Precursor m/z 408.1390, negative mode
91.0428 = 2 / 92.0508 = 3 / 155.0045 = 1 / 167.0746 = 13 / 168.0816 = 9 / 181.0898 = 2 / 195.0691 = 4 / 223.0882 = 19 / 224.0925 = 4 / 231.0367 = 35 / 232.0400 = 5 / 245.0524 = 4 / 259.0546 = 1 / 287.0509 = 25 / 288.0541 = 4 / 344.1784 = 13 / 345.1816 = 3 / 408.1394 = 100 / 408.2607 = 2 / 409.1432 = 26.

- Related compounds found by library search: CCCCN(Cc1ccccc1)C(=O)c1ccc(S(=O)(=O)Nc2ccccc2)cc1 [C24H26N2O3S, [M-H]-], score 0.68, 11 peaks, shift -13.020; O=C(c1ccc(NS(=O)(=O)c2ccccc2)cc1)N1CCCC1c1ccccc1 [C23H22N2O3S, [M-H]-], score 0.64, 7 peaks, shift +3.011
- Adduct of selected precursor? [M-H]-
- Calc. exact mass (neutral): 409.1460
- Give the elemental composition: C22H23N3O3S
- Major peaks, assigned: 231.0367 C12H9NO2S-; 92.0508 C6H6N-
- Assigned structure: CC(C)(CNC(=O)c1ccc(S(=O)(=O)Nc2ccccc2)cc1)c1ccncc1
- Which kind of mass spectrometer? Bruker timsTOF Pro 2
- Energy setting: stepped 20/40/60 eV
- Collision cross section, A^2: 208.7
